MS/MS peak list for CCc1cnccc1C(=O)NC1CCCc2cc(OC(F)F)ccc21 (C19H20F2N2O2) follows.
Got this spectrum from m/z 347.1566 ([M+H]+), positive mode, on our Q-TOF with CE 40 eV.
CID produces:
strong, > 30 %:
151.0868 [C8H11N2O+]
medium, 5–30 %:
106.0652 [C7H8N+],134.0603 [C8H8NO+]
weak, ≤ 5 %:
107.0725 [C7H9N+],108.0806 [C7H10N+],123.0918 [C7H11N2+],136.0636 [C7H8N2O+],197.0774 [C11H11F2O+]
Ion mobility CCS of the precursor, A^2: 188.4
